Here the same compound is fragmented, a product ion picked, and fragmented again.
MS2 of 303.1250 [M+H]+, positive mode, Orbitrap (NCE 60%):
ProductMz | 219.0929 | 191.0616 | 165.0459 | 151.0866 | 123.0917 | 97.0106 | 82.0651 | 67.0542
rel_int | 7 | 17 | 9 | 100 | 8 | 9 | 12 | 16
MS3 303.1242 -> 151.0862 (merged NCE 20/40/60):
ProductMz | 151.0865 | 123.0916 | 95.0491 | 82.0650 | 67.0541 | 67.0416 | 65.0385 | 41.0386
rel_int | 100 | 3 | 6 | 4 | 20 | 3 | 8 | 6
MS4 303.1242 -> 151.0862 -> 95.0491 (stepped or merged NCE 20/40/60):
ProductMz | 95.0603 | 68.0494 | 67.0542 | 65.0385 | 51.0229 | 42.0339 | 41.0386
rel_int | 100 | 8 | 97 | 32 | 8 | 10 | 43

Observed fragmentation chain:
C15H16FN4O2+ -(C7H5FN2O)-> C8H11N2O+ -(C2H4N2)-> C6H7O+
Question: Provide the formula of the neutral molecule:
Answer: C15H15FN4O2
Question: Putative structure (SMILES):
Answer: Cc1nnc(C2CCCN(c3nc4ccc(F)cc4o3)C2)o1
